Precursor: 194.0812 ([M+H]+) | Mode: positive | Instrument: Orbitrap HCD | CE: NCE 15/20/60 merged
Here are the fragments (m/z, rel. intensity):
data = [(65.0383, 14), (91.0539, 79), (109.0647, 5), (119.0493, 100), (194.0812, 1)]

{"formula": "C10H11NO3", "smiles": "Cc1ccccc1C(=O)NCC(=O)O", "name": "2-Methylhippuric acid"}
